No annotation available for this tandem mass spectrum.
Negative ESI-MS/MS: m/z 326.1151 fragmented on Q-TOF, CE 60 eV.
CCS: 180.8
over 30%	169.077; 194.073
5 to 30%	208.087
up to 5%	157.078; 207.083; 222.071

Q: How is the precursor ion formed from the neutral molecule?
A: [M-H]-
Q: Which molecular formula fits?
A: C17H17N3O4
Q: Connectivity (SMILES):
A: Cc1nc(-c2ccccc2)ncc1C(=O)N1CCOC(C(=O)O)C1
Q: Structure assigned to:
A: 4-(4-methyl-2-phenylpyrimidine-5-carbonyl)morpholine-2-carboxylic acid
